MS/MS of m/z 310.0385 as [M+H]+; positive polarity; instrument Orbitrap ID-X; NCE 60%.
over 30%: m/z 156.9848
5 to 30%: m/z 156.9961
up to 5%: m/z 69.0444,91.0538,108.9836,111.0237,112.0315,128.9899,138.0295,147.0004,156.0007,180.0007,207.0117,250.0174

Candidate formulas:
C11H11ClF3N3S (-0.7 ppm), C8H14F3NO4S2 (-1.3 ppm), C13H9ClFN3O3 (-1.4 ppm), C8H6F3N5O5 (-2.8 ppm); 33 CHNOPSFCl formulas within 5 ppm
Molecular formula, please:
C13H9ClFN3O3
Assign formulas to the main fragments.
250.0174 C11H6ClFN3O+, 156.9848 C7H3ClFO+
Calc. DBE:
10
In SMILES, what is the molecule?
COC(=O)c1nccnc1NC(=O)c1cc(Cl)ccc1F
